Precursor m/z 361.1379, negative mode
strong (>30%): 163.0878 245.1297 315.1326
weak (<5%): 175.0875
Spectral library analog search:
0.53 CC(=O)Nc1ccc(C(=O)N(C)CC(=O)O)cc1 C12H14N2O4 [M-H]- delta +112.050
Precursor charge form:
[M+HCOO]-
Formula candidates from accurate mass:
C15H19F3N2O2 (-0.5 ppm), C8H19F3N8S (-2.7 ppm), C11H26FN2O3PS (+3.5 ppm); 41 CHNOPSFCl formulas within 10 ppm
Provide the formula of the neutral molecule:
C15H19F3N2O2
What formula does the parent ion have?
C16H20F3N2O4-
Product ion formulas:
315.1326 C15H18F3N2O2-, 245.1297 C14H17N2O2-, 163.0878 C9H11N2O-
Name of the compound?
N-(2-{[4-hydroxy-4-(trifluoromethyl)piperidin-1-yl]methyl}phenyl)acetamide
Which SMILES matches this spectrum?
CC(=O)Nc1ccccc1CN1CCC(O)(C(F)(F)F)CC1
Instrument:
Bruker timsTOF Pro 2
Which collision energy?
20 eV
CCS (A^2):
175.8
